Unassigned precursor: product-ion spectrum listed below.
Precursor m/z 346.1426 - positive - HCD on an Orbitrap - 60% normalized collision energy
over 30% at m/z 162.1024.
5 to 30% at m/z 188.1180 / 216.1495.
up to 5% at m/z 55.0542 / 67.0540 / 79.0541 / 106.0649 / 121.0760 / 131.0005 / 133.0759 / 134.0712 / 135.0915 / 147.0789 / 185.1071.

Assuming [M+H]+, subtracting the adduct gives 346.1426 - 1.0073 = 345.1353 Da for the neutral.
Taking C17H20ClN5O from the 32 candidates at 5 ppm (-0.9 ppm error, RDBE 10).
Main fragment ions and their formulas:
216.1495 C13H18N3+, loss of C4H3ClN2O
188.1180 C11H14N3+, loss of C6H7ClN2O
162.1024 C9H12N3+, loss of C8H9ClN2O
Substructures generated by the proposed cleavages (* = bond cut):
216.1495 *C1CCN(c2ncnc3c2CCCC3)CC1
We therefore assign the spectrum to Clc1cnc(OC2CCN(c3ncnc4c3CCCC4)CC2)nc1, a compound of formula C17H20ClN5O.
